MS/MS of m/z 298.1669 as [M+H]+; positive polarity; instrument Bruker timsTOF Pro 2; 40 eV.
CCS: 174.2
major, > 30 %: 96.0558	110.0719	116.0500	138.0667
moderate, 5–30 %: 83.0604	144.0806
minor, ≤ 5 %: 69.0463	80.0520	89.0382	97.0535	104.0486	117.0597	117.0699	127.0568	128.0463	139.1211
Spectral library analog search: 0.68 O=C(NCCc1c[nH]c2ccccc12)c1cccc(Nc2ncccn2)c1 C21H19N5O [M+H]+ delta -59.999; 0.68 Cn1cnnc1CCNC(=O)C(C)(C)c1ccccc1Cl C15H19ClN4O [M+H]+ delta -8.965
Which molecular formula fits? C16H19N5O
What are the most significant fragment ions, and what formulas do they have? 144.0806 C10H10N+; 138.0667 C6H8N3O+; 110.0719 C5H8N3+; 96.0558 C4H6N3+
Structure, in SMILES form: Cn1ncc(CCC(=O)NC(C)(C)c2cccc(C#N)c2)n1
What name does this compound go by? N-[2-(3-cyanophenyl)propan-2-yl]-3-(2-methyl-2H-1,2,3-triazol-4-yl)propanamide
